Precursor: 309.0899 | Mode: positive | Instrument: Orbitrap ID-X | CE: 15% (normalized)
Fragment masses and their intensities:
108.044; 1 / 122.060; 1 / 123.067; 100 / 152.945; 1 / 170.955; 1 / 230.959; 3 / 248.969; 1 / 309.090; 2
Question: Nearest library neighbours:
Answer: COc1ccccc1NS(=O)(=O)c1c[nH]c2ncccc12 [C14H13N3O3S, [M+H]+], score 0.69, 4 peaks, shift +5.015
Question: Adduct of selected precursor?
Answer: [M+H]+
Question: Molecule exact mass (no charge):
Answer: 308.0831
Question: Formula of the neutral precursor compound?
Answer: C14H16N2O4S
Question: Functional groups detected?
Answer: methoxy, aniline nitrogen, sulfonamide, benzene ring
Question: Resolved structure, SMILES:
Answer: COc1ccc(N)cc1S(=O)(=O)Nc1ccc(OC)cc1
